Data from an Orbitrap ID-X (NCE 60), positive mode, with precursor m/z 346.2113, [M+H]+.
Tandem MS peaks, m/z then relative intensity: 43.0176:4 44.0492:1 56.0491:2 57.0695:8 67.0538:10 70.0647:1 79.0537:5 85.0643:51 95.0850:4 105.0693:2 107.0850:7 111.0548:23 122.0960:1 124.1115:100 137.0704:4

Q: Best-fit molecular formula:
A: C19H27N3O3
Q: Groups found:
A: amide, pyrrolidine, pyrimidine
Q: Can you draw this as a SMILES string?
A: Cc1cnc(OCC23CCCC2CN(C(=O)C2CCCCO2)C3)nc1
Q: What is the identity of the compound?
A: 5-methyl-2-{[2-(oxane-2-carbonyl)-octahydrocyclopenta[c]pyrrol-3a-yl]methoxy}pyrimidine
